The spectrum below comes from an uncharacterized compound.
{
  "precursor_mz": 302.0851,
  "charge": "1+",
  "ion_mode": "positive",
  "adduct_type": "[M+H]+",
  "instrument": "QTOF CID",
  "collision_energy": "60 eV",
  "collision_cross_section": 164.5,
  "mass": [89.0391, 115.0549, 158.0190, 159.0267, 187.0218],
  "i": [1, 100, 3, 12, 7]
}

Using [M+H]+, the arithmetic 302.0851 - 1.0073 gives 301.0778 Da for M.
Mass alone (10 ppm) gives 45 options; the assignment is C16H15NO3S, error +1.9 ppm, RDBE 10.
Here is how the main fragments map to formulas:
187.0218 C11H7OS+, loss of C5H9NO2
159.0267 C10H7S+, loss of C6H9NO3
The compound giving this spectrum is 1-(3-phenylthiophene-2-carbonyl)pyrrolidine-3-carboxylic acid, C16H15NO3S, SMILES O=C(O)C1CCN(C(=O)c2sccc2-c2ccccc2)C1.
